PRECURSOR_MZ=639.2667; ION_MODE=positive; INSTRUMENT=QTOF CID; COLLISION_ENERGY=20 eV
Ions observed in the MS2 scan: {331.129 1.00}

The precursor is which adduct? [2M+Na]+
Monoisotopic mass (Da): 308.1386
Anyone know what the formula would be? C16H16N6O
Exercise: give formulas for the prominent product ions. 331.129 C16H16N6NaO+
